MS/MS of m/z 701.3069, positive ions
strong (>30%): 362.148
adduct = [2M+Na]+
neutral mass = 339.1583
formula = C19H21N3O3
instrument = Bruker timsTOF Pro 2
collision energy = 20 eV
ccs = 258.6
